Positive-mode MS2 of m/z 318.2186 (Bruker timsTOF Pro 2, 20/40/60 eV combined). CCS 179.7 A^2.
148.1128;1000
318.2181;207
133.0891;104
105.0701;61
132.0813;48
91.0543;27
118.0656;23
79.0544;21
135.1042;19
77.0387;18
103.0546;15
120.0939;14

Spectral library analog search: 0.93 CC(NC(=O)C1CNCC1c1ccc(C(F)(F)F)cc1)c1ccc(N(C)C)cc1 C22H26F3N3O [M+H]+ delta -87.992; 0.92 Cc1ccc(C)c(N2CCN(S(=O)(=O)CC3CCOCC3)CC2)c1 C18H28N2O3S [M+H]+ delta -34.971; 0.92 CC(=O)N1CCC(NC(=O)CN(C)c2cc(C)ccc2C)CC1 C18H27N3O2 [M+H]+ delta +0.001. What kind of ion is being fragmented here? [M+H]+. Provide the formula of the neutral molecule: C18H27N3O2. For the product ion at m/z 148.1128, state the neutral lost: C8H14N2O2. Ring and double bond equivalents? 7. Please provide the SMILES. CC(=O)N1CCC(NC(=O)CN(C)c2cc(C)cc(C)c2)CC1.
